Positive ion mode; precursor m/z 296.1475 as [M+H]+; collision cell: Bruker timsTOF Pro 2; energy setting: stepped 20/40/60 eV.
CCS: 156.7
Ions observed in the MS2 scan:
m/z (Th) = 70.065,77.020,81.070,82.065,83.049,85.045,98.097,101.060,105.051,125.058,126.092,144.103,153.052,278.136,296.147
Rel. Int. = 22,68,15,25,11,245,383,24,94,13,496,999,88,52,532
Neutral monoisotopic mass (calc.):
295.1395
Top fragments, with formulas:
144.103 C7H14NO2+, 126.092 C7H12NO+, 105.051 C5H7F2+, 98.097 C6H12N+, 85.045 C5H6F+
The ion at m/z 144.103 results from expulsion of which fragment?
C6H7F3O
Neutral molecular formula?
C13H20F3NO3
Report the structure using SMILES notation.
CC1C(C(=O)O)CCCN1C(=O)CC(C)(C)C(F)(F)F
